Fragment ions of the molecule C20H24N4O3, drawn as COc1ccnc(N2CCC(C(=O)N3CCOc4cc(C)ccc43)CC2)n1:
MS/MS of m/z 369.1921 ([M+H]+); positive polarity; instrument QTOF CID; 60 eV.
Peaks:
> 30 %: 164.083 [C8H10N3O+] 138.067 [C6H8N3O+] 109.040 [C5H5N2O+]
5–30 %: 192.114 [C10H14N3O+] 190.098 [C10H12N3O+] 176.083 [C9H10N3O+] 163.074 150.067 [C7H8N3O+] 133.076 [C8H9N2+] 95.061 [C5H7N2+] 82.030 [C4H4NO+]
CCS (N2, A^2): 190.2
